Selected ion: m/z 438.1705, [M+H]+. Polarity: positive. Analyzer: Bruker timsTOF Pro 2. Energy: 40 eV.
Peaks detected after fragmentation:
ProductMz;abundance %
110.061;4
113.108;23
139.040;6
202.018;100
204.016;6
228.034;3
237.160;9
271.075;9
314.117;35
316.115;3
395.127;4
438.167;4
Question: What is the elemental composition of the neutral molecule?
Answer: C20H27N3O6S
Question: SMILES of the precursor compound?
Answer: COc1cccc(OCCN2CCN(C(=O)c3c(C)oc(C)c3S(N)(=O)=O)CC2)c1
